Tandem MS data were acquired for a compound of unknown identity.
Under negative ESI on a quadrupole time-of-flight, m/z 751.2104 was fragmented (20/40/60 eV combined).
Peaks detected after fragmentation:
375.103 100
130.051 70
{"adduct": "[2M-H]-", "precursor_ion": "C36H39N4O10S2-", "fragments": "130.051 C5H8NO3-", "formula": "C18H20N2O5S", "rdbe": "10", "groups": "carboxylic acid; amide; benzene ring; morpholine; thiazole", "smiles": "CCOc1ccc(-c2nc(CC(=O)N3CCOC(C(=O)O)C3)cs2)cc1"}
